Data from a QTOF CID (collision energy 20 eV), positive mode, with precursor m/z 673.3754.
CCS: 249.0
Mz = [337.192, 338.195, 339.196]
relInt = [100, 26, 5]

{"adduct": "[2M+H]+", "formula": "C21H24N2O2"}
